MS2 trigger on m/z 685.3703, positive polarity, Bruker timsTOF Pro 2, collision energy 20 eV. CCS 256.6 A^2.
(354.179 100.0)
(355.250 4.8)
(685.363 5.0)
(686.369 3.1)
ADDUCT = [2M+Na]+
NEUTRAL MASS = 331.1896
FORMULA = C18H25N3O3
FRAGMENTS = 354.179 C18H25N3NaO3+
RDBE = 8
